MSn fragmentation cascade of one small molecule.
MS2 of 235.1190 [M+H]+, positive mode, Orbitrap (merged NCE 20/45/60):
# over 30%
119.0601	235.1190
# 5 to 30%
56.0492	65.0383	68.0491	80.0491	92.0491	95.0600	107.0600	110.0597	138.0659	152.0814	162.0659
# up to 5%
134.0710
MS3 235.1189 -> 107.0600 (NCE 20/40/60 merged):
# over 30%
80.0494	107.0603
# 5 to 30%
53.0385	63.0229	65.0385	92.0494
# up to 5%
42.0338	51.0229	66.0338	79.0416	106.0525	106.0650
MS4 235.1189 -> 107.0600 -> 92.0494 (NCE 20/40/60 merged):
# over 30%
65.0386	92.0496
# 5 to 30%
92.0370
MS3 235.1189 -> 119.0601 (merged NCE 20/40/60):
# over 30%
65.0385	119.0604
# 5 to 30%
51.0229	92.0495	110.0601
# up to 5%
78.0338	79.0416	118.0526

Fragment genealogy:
C11H15N4O2+ -(C5H8N2O2)-> C6H7N2+ -(HN)-> C6H6N+
Proposed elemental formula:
C11H14N4O2
Which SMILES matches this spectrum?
n1(C)nc(C)c(C(=O)O)c1-n1ccnc1CC
